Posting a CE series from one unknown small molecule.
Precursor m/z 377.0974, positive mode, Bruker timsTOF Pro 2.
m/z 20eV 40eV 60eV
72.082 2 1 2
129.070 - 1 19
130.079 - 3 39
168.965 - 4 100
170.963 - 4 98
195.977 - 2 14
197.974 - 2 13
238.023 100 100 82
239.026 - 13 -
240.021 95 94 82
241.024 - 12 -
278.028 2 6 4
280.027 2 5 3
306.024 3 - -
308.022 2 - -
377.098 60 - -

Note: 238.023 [C11H13BrN+] is the top peak at low CE, replaced by 168.965 [C7H6Br+] once the energy is high.
{"adduct": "[M+H]+", "formula": "C17H21BrN4O", "smiles": "Cc1cc(NC(=O)C(c2cccc(Br)c2)N2CCCC2)n(C)n1", "name": "2-(3-bromophenyl)-N-(1,3-dimethyl-1H-pyrazol-5-yl)-2-(pyrrolidin-1-yl)acetamide"}
